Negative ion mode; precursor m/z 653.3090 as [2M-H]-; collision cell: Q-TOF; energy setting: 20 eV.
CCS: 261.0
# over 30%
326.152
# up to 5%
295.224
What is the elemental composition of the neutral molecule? C18H21N3O3.
